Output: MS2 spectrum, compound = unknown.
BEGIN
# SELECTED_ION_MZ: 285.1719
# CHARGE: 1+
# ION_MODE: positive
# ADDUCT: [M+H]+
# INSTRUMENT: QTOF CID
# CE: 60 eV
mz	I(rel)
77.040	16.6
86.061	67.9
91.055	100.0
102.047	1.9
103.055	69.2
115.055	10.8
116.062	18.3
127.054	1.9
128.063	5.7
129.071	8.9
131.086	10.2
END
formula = C16H20N4O
smiles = C(=O)(CCCn1cncn1)NC1(c2ccccc2)CCC1
